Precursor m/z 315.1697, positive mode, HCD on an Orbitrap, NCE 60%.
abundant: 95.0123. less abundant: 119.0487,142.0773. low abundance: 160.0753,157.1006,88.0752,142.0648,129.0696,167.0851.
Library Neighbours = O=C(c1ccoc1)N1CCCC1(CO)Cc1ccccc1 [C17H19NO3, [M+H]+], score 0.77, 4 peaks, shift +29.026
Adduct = [M+H]+
Neutral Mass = 314.1630
Candidate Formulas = C18H22N2O3 (-2.0 ppm), C9H24FN6O3P (-2.3 ppm), C10H24ClFN6O2 (-2.9 ppm); 17 CHNOPSFCl formulas within 5 ppm
Formula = C18H22N2O3
Precursor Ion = C18H23N2O3+
Fragments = 160.0753 C10H10NO+; 142.0773 C11H10+; 95.0123 C5H3O2+
Groups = amide, tertiary amine, benzene ring, morpholine, furan
Smiles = Cc1ccc(C(CNC(=O)c2ccco2)N2CCOCC2)cc1
